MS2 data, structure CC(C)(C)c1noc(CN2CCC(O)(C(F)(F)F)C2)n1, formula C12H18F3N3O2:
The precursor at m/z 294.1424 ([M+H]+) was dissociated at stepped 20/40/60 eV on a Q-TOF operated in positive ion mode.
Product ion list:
mz,intensity,formula
150.0529,11,C6H7F3N+
168.0636,100,C6H9F3NO+
CCS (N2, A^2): 168.2
